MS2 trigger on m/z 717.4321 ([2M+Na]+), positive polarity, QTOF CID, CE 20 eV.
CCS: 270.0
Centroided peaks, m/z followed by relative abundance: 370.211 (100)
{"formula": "C19H29N3O3", "fragments": "370.211 C19H29N3NaO3+", "rdbe": "7"}
